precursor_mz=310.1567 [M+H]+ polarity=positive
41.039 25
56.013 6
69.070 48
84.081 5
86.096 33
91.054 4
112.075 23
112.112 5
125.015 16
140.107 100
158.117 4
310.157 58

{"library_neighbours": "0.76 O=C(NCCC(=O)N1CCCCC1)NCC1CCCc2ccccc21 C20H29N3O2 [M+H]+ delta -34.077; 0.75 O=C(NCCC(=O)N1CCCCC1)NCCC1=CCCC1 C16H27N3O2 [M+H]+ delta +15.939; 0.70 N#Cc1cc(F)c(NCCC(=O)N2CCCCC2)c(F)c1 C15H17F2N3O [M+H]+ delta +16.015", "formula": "C17H24ClNO2", "diagnostic_ions": "125.015 = chlorobenzyl, 91.054 = benzyl/tropylium, 84.081 = tetrahydropyridinium (piperidine type)", "groups": "amide; benzene ring; piperidine; aryl chloride", "smiles": "c1cc(CCCOCCC(=O)N2CCCCC2)ccc1Cl", "instrument": "Orbitrap ID-X, MSn scans merged into one pseudo-MS2", "collision_energy": "NCE 20/30/40/60 merged"}
